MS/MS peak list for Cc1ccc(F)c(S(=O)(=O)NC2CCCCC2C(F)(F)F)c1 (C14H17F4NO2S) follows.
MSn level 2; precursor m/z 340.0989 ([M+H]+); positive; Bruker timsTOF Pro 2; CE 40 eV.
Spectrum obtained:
109.0453; 100 C7H6F+ | 173.0073; 61 C7H6FO2S+ | 137.0514; 22 C4H11NO2S+ | 111.0609; 11 C7H8F+ | 131.0673; 8 C7H9F2+ | 83.0294; 7 C5H4F+ | 125.0400; 6 | 190.0339; 5 C7H9FNO2S+
